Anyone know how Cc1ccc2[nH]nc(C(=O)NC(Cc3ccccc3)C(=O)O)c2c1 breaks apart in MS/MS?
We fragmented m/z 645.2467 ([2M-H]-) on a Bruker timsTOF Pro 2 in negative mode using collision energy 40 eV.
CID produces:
intense, >30%:
322.118 [C18H16N3O3-],278.132 [C17H16N3O-]
moderate, 5-30%:
190.053 [C10H8NO3-],174.065 [C9H8N3O-]
faint, <5%:
147.045 [C9H7O2-],131.072
